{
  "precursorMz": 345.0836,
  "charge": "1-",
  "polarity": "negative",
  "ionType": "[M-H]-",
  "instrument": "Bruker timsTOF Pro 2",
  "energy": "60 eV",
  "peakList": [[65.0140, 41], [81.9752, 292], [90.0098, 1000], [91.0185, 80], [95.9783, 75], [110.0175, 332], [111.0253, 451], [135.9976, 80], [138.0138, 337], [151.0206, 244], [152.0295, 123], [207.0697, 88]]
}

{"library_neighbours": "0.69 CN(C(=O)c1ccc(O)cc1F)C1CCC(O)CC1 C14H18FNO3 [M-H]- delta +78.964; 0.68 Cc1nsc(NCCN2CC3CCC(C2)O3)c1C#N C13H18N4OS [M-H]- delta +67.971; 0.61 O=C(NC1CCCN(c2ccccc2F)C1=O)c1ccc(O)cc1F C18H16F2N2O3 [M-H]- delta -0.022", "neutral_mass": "346.0900", "formula": "C16H15FN4O2S", "precursor_ion": "C16H14FN4O2S-", "smiles": "Cc1nsc(N2CCN(C(=O)c3ccc(O)cc3F)CC2)c1C#N"}
